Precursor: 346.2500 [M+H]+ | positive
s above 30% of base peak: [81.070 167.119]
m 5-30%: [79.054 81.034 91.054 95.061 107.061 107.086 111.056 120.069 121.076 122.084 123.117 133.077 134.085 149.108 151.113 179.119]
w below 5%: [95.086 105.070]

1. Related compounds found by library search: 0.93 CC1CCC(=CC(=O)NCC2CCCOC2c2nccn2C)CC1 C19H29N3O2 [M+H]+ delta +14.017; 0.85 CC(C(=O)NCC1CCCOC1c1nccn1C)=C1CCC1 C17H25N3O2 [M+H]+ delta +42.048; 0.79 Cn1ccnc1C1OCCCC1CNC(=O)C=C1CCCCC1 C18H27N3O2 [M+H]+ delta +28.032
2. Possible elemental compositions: C13H31N9S (+1.2 ppm), C19H36ClNO2 (-2.1 ppm), C20H31N3O2 (+3.2 ppm); 13 CHNOPSFCl formulas within 10 ppm
3. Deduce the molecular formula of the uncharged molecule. C20H31N3O2
4. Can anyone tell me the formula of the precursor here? C20H32N3O2+
5. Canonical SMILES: Cn1ccnc1C1OCCCC1CNC(=O)C=C1CCC(C)(C)CC1
6. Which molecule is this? 2-(4,4-dimethylcyclohexylidene)-N-{[(2R,3S)-2-(1-methyl-1H-imidazol-2-yl)oxan-3-yl]methyl}acetamide
7. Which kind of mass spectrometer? Bruker timsTOF Pro 2
8. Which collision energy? 60 eV
9. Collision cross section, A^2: 193.2
